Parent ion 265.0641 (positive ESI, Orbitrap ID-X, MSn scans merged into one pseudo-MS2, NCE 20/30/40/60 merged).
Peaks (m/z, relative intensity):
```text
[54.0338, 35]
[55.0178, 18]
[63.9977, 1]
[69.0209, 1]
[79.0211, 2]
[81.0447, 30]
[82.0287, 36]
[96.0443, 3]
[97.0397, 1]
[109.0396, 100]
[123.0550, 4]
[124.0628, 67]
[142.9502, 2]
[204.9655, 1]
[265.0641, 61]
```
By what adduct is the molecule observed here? [M+H]+
Which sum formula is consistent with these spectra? C12H12N2O3S
Structural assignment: COc1ccc(NS(=O)(=O)c2ccccc2)cn1
Best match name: N-(6-methoxy-3-pyridinyl)benzenesulfonamide
